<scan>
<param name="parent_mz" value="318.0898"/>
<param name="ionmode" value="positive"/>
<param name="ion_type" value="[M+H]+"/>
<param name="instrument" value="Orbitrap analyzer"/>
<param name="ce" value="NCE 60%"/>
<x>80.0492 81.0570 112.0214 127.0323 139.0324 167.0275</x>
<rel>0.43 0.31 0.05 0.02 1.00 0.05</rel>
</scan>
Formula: C15H15N3O3S
Smiles: COC(=O)c1ccccc1NC(=O)CSc1nccc(C)n1
